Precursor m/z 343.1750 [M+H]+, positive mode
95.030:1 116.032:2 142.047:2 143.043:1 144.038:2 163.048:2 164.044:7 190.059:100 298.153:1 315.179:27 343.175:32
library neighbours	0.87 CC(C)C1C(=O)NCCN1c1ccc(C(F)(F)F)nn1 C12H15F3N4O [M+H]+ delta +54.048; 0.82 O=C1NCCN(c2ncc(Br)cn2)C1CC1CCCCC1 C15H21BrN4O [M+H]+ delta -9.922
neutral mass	342.1667
formula	C16H21F3N4O
fragments	315.179 C15H22F3N4+, 190.059 C7H7F3N3+, 164.044 C5H5F3N3+
neutral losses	CO (carbon monoxide) to 315.179
smiles	N1CCN(c2ccc(C(F)(F)F)nn2)C(CC2CCCCC2)C1=O
instrument	Bruker timsTOF Pro 2
collision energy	stepped 20/40/60 eV
ccs	181.5
